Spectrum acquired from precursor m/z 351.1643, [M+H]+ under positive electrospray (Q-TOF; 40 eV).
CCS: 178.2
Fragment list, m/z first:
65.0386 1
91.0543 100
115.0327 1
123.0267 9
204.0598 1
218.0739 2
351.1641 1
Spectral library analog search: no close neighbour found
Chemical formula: C20H22N4S
Interpreted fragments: 91.0543 C7H7+
Substructure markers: 91.0543 = benzyl/tropylium
Tentative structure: c1ccc(CN2CCCN(c3nc(-c4ccccc4)ns3)CC2)cc1
